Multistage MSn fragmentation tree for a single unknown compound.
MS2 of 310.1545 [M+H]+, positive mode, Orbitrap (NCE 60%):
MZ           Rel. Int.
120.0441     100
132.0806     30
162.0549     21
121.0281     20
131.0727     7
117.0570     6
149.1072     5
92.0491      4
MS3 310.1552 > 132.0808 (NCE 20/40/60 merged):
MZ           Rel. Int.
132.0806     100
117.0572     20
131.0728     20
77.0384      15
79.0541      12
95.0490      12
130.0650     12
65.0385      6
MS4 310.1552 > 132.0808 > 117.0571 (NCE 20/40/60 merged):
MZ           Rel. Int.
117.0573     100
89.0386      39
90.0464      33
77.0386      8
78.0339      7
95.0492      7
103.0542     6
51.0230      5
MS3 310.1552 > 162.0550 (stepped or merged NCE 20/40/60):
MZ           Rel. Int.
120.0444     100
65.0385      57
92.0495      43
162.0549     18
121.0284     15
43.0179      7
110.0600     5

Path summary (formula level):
C18H20N3O2+ -(C9H10N2O2)-> C9H10N+ -(CH3)-> C8H7N+
C18H20N3O2+ -(C9H12N2)-> C9H8NO2+
1. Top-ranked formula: C18H19N3O2
2. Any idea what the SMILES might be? CC(=O)Nc1ccc(C(=O)NCc2ccc(C3CC3)nc2)cc1
